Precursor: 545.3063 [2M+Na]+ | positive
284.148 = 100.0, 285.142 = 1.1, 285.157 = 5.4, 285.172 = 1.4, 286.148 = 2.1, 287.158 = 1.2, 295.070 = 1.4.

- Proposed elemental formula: C13H19N5O
- Instrument: Bruker timsTOF Pro 2
- Which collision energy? 20 eV
- CCS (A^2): 220.1
